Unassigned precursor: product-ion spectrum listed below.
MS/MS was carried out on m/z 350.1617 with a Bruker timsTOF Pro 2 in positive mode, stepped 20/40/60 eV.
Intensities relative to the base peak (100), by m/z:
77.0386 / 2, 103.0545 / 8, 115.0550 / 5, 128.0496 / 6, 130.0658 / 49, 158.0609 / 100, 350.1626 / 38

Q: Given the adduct [M+H]+, what is the neutral mass? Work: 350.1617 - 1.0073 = 349.1544 Da.
Mass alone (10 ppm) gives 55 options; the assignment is C19H19N5O2, error +1.6 ppm, RDBE 13.
How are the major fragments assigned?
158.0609 C10H8NO+, loss of C9H12N4O
130.0658 C9H8N+, loss of C10H12N4O2
128.0496 C9H6N+, loss of C10H14N4O2
Substructures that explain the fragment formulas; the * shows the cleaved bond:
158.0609 *Cc1cc2ccccc2[nH]c1=O
Name: 3-{[4-(pyrazine-2-carbonyl)piperazin-1-yl]methyl}-1,2-dihydroquinolin-2-one; Formula: C19H19N5O2; SMILES: c1(CN2CCN(C(=O)c3cnccn3)CC2)cc2ccccc2[nH]c1=O
